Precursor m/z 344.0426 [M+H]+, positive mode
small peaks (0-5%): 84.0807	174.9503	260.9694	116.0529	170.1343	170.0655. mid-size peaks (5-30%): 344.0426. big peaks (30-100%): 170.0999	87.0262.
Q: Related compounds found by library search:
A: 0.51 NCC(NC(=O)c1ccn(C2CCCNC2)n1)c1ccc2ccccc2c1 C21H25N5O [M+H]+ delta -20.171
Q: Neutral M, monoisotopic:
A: 343.0354
Q: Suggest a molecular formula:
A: C13H18BrN3OS
Q: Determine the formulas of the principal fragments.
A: 170.0999 C9H16NS+, 87.0262 C4H7S+
Q: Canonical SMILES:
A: C1SCCC1N1CCC(Oc2ncc(Br)cn2)CC1
Q: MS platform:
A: Orbitrap ID-X
Q: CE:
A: NCE 30
